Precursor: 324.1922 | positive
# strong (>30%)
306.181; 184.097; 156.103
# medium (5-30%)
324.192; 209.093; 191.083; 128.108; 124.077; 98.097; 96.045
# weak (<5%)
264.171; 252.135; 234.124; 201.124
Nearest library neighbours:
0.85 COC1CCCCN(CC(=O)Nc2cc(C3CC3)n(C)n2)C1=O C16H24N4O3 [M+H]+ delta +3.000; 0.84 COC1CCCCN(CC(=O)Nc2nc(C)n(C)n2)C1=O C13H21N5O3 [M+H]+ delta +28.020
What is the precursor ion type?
[M+H]+
Possible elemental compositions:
C16H25N3O4 (+1.3 ppm), C15H30ClNO4 (-4.4 ppm), C14H22FN7O (-6.4 ppm), C11H23F2N7O2 (-9.9 ppm); 24 CHNOPSFCl formulas within 10 ppm
Formula:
C16H25N3O4
Neutral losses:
H2O (water) to 306.181
Elucidated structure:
CCc1noc(C)c1CNC(=O)CN1CCCCC(OC)C1=O
What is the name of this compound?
N-[(3-ethyl-5-methyl-1,2-oxazol-4-yl)methyl]-2-(3-methoxy-2-oxoazepan-1-yl)acetamide
Instrument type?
Bruker timsTOF Pro 2
Collision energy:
20 eV
CCS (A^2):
177.7
